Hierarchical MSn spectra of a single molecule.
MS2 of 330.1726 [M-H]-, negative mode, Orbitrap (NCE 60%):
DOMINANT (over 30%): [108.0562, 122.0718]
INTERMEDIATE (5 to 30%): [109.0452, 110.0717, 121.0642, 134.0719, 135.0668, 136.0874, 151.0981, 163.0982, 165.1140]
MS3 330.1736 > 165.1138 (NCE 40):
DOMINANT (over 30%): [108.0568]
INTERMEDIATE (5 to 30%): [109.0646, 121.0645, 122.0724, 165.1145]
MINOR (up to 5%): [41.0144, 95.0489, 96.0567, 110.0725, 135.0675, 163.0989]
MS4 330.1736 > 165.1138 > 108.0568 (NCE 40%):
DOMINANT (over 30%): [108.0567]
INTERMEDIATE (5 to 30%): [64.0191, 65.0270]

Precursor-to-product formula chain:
C17H21FN5O- -(C9H8FNO)-> C8H13N4- -(C3H7N)-> C5H6N3-
1. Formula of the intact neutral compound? C17H22FN5O
2. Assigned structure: Cc1nc(C2CCN(CC(=O)NCc3ccc(C)c(F)c3)C2)n[nH]1
